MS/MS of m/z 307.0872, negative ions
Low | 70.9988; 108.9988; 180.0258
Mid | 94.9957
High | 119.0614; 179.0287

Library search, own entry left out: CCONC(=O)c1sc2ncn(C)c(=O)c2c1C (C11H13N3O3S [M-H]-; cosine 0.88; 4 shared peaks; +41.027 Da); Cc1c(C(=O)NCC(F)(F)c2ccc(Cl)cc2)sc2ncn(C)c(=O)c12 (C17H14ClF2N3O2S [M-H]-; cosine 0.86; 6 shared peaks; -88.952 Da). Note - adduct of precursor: [M-H]-. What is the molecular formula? C13H16N4O3S. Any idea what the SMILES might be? CC(=O)NCCNC(=O)c1sc2ncn(C)c(=O)c2c1C. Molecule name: N-[2-({3,5-dimethyl-4-oxo-3H,4H-thieno[2,3-d]pyrimidin-6-yl}formamido)ethyl]acetamide. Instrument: Bruker timsTOF Pro 2. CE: 40 eV. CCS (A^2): 174.7.
